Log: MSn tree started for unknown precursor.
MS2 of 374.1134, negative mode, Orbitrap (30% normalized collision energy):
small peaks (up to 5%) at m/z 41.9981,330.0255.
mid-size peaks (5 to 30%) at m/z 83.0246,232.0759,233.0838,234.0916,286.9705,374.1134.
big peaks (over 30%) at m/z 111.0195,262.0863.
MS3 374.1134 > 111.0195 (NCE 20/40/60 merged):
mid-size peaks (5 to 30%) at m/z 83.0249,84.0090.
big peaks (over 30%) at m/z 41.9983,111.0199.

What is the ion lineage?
C21H16N3O4- -(C17H13NO2)-> C4H3N2O2-
{"adduct": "[M-H]-", "formula": "C21H17N3O4", "smiles": "C1c2c([nH]c3ccccc23)C(c2ccc3c(c2)OCO3)N2C(=O)CNC(=O)C12", "name": "Nortadalafil"}
